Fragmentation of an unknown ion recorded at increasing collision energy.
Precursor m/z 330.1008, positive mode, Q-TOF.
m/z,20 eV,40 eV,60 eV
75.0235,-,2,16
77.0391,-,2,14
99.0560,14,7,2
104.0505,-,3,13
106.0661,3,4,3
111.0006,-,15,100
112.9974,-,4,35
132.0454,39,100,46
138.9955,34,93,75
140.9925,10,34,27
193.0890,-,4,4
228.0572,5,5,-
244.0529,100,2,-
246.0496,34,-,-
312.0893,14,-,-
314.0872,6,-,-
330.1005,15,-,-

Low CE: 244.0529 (C14H11ClNO+) most intense. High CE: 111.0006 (C6H4Cl+) most intense.
{"adduct": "[M+H]+", "fragments": "312.0893 C17H15ClN3O+; 244.0529 C14H11ClNO+; 138.9955 C7H4ClO+; 132.0454 C8H6NO+; 111.0006 C6H4Cl+; 104.0505 C7H6N+; 99.0560 C4H7N2O+; 77.0391 C6H5+", "formula": "C17H16ClN3O2", "smiles": "O=C(Nc1ccccc1CN1CCNC1=O)c1ccccc1Cl", "name": "2-chloro-N-{2-[(2-oxoimidazolidin-1-yl)methyl]phenyl}benzamide"}
